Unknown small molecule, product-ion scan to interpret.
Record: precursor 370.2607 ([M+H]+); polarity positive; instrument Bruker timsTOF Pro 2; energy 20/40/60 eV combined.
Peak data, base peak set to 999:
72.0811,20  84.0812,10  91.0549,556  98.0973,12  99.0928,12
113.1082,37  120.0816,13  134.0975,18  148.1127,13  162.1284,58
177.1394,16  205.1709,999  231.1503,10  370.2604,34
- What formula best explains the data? C21H31N5O
- Identify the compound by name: 4-benzyl-2-methyl-N-[1-(2-methylpropyl)-1H-pyrazol-4-yl]-1,4-diazepane-1-carboxamide
- Proposed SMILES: N1(Cc2ccccc2)CCCN(C(=O)Nc2cnn(CC(C)C)c2)C(C)C1
